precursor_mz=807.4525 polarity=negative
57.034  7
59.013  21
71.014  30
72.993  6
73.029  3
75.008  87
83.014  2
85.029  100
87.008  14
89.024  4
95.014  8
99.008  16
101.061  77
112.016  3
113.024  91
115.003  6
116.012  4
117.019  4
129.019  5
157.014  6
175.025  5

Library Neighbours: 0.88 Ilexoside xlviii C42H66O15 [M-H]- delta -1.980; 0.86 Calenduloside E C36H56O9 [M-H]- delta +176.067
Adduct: [M-H]-
Neutral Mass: 808.4609
Formula: C43H68O14
Fragments: 113.024 C5H5O3-, 101.061 C5H9O2-, 99.008 C4H3O3-, 87.008 C3H3O3-, 85.029 C4H5O2-, 75.008 C2H3O3-, 71.014 C3H3O2-, 59.013 C2H3O2-
Smiles: C1(O)C(C(=O)O)OC(OC2CCC3(C)C(CCC4(C)C3CC=C3C5CC(C)(C)C(OC(=O)C(C)CC)C(O)C5(COC(C)=O)C(O)CC34C)C2(C)CO)C(O)C1O
Name: Gymnemic acid II
Instrument: Orbitrap ID-X
Collision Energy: NCE 45
